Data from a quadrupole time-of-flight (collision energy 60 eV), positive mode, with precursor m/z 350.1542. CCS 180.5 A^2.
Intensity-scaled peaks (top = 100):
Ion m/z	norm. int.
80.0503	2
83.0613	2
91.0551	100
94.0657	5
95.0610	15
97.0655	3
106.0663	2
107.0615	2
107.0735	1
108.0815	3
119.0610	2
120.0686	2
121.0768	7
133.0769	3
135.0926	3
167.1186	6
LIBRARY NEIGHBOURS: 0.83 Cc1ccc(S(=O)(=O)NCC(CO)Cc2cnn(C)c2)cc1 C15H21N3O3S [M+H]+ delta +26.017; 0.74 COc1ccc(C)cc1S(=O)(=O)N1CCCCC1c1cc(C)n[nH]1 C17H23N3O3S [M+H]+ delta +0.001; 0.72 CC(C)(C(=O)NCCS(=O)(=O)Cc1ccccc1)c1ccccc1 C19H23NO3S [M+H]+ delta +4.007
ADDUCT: [M+H]+
CANDIDATE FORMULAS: C12H18F3N7O2 (-1.4 ppm), C11H22F3N3O6 (+2.4 ppm), C17H23N3O3S (+2.6 ppm), C12H27ClF2N3O2P (-8.1 ppm); 61 CHNOPSFCl formulas within 10 ppm
FORMULA: C17H23N3O3S
SMILES: Cc1ccccc1S(=O)(=O)NCC1CCCOC1c1cnn(C)c1
